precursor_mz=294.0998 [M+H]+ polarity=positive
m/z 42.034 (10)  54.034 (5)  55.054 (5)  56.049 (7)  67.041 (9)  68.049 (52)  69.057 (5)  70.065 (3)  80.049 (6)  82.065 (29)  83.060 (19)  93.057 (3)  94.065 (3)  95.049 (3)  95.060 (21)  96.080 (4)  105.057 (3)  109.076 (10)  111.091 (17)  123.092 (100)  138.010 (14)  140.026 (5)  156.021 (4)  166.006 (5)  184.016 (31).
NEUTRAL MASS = 293.0931
FORMULA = C14H16ClN3O2
FRAGMENTS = 184.016 C8H7ClNO2+, 138.010 C7H5ClN+, 123.092 C7H11N2+, 111.091 C6H11N2+, 109.076 C6H9N2+, 95.060 C5H7N2+, 83.060 C4H7N2+, 80.049 C5H6N+
SMILES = CCc1nn(C)cc1CNc1ccc(Cl)c(C(=O)O)c1
INSTRUMENT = Orbitrap ID-X
COLLISION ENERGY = NCE 60
